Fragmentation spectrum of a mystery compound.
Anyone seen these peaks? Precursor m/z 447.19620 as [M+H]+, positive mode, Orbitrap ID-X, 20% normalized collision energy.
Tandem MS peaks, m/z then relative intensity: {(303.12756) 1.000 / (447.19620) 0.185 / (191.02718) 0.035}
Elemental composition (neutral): C24H26N6OS
Report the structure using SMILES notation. Cc1nc(-n2cccc2)sc1C(=O)N1CCN(CCn2ccnc2-c2ccccc2)CC1
